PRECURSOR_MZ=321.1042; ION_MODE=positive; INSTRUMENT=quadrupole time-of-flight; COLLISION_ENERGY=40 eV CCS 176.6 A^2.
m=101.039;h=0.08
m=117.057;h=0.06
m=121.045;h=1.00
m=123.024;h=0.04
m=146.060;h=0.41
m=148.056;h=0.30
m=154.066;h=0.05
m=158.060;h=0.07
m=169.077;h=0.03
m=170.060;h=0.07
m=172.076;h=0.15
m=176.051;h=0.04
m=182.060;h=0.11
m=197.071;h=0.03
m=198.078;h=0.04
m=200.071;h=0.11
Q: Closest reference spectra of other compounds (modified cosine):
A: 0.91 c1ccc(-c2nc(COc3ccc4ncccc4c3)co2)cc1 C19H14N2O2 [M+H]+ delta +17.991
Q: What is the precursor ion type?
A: [M+H]+
Q: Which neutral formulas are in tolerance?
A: C20H17O2P (+1.0 ppm), C10H15F2N6O2P (+2.2 ppm), C19H13FN2O2 (+2.6 ppm), C9H19F3N4OS2 (+5.3 ppm), C9H21ClN2O8 (-5.4 ppm); 71 CHNOPSFCl formulas within 10 ppm
Q: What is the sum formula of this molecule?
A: C19H13FN2O2
Q: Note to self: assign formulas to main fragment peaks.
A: 198.078 C12H10N2O+, 176.051 C10H7FNO+, 158.060 C10H8NO+, 148.056 C9H7FN+, 146.060 C9H8NO+, 117.057 C8H7N+
Q: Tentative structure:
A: Fc1cccc(-c2nc(COc3ccc4ncccc4c3)co2)c1
